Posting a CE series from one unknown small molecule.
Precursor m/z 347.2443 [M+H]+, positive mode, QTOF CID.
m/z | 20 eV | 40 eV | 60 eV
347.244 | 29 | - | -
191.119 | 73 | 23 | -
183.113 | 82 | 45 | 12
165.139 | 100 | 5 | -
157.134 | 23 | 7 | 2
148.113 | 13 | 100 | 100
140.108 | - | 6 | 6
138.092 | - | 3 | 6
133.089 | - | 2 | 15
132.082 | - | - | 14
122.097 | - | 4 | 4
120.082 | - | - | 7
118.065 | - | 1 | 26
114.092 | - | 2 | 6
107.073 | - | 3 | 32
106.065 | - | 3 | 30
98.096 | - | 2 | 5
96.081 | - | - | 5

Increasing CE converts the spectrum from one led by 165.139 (C10H17N2+) to one led by 148.113 (C10H14N+).
Fragments	191.119 C11H15N2O+, 183.113 C9H15N2O2+, 165.139 C10H17N2+, 157.134 C8H17N2O+, 148.113 C10H14N+, 133.089 C9H11N+, 132.082 C9H10N+, 107.073 C7H9N+
Formula	C19H30N4O2
Smiles	Cc1cccnc1C(NC(=O)NCC1CN2CCCC2CO1)C(C)C
